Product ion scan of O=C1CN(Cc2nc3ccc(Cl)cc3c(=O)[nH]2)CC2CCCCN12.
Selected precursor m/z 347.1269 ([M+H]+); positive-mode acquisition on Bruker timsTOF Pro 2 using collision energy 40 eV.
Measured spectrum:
m/z;Intensität
82.0660;4
96.0814;5
98.0975;9
139.1239;100
153.1028;6
167.1186;34
193.0169;5
236.0590;9
Ion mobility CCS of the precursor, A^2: 184.2
